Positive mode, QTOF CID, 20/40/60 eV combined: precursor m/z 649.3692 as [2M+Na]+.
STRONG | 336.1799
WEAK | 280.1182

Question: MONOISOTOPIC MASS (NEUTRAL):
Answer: 313.1903
Question: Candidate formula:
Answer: C17H23N5O
Question: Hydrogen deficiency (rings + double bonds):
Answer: 9
Question: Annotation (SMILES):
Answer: CC(C)(C)NC(=O)C1CCCCN1c1ccc2nccnc2n1
Question: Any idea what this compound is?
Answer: N-tert-butyl-1-{pyrido[2,3-b]pyrazin-6-yl}piperidine-2-carboxamide
